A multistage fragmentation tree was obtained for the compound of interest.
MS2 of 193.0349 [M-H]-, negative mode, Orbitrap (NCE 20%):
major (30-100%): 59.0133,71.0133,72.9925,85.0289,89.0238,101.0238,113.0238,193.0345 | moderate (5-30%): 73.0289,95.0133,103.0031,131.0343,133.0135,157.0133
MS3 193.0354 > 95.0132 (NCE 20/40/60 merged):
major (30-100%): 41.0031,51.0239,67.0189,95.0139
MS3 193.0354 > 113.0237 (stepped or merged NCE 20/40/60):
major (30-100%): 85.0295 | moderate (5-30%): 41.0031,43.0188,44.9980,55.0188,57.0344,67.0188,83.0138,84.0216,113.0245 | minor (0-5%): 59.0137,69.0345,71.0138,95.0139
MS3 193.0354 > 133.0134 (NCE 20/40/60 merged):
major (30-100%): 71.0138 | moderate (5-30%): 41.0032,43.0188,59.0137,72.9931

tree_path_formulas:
C6H9O7- -(CH6O5)-> C5H3O2-
C6H9O7- -(CH4O4)-> C5H5O3-
C6H9O7- -(C2H4O2)-> C4H5O5-
Formula	C6H10O7
Np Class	Carbohydrates; Saccharides
Name	D-GalA
Smiles	O=C(O)C1OC(O)C(O)C(O)C1O
